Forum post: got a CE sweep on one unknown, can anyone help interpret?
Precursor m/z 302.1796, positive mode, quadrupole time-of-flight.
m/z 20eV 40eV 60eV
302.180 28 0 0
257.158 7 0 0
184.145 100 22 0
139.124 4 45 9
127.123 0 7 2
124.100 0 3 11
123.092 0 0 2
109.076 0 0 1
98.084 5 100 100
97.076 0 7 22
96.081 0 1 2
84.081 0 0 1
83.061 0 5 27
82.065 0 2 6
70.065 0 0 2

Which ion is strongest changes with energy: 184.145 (C9H18N3O+) at the low end, 98.084 (C5H10N2+) at the high end.
So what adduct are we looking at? [M+H]+
Major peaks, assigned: 184.145 C9H18N3O+, 139.124 C8H15N2+, 98.084 C5H10N2+, 97.076 C5H9N2+, 83.061 C4H7N2+
Which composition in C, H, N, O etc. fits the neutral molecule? C13H21F2N5O
Proposed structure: CCC(C(N)=O)N1CCN(Cc2nccn2C(F)F)CC1
